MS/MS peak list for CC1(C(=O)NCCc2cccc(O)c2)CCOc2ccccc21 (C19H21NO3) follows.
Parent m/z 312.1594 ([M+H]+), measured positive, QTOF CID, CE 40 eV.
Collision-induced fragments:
147.081 100 C10H11O+
91.055 56 C7H7+
119.086 15 C9H11+
121.065 8 C8H9O+
107.050 3 C7H7O+
103.055 3 C8H7+
129.071 2 C10H9+
132.058 2 C9H8O+
CCS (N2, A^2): 171.3
